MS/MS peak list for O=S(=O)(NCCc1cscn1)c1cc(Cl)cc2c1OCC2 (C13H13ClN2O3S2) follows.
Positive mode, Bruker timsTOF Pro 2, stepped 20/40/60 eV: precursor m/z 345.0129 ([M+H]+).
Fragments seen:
LARGE [> 30 %]: 125.0162,345.0135 | MEDIUM [5–30 %]: 89.0394,99.0056,112.0224,153.0109,190.9952,216.9725
